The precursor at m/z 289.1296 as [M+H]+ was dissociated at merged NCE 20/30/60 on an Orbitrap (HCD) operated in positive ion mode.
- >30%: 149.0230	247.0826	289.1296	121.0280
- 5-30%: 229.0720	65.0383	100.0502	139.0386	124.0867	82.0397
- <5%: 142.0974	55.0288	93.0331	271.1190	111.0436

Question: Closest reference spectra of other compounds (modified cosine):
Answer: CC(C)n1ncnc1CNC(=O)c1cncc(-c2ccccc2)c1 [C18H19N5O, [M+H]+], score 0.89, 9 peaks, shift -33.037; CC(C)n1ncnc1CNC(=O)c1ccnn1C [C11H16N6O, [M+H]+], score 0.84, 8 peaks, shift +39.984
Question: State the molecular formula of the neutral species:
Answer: C14H16N4O3
Question: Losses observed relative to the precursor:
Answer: C3H6 (propene) to 247.0826
Question: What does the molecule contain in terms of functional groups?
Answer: carboxylic acid, amide, benzene ring
Question: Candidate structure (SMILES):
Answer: CC(C)n1ncnc1CNC(=O)c1cccc(C(=O)O)c1
